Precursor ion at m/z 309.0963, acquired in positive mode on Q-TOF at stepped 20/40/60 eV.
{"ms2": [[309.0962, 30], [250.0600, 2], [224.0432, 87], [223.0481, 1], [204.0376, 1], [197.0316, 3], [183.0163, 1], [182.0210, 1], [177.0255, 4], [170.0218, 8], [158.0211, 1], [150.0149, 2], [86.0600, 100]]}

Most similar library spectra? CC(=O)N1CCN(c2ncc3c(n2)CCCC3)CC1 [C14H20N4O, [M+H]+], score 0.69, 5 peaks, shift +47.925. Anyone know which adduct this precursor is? [M+H]+. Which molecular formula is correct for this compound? C14H11F3N4O. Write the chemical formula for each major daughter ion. 224.0432 C10H5F3N3+; 197.0316 C9H4F3N2+; 177.0255 C9H3F2N2+; 86.0600 C4H8NO+. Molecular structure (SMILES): CC(=O)NCCNc1c(C#N)cnc2c(F)c(F)c(F)cc12.
